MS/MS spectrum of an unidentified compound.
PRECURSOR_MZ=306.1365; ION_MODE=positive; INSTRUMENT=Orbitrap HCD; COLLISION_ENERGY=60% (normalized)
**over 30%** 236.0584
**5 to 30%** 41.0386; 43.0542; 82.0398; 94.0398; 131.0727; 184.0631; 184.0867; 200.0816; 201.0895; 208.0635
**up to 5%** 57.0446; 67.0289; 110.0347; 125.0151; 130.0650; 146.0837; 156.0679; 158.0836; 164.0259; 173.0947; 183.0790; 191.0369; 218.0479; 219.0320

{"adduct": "[M+H]+", "formula": "C16H20ClN3O", "smiles": "Cc1c(Cl)cccc1-n1ccnc(NCCC(C)C)c1=O"}
